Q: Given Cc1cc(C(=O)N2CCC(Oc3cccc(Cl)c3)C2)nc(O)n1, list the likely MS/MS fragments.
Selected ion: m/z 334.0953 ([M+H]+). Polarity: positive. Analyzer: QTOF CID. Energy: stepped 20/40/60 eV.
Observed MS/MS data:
strong (>30%): 109.0401 [C5H5N2O+] 206.0926 [C10H12N3O2+] 334.0958 [C16H17ClN3O3+]
medium (5-30%): 66.0336 [C4H4N+] 70.0652 [C4H8N+] 111.0553 [C5H7N2O+] 137.0349 [C6H5N2O2+] 166.0614 [C7H8N3O2+] 178.0980 [C9H12N3O+]
weak (<5%): 68.0493 [C4H6N+] 125.0158 [C7H6Cl+] 151.0872
Collision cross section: 175.1
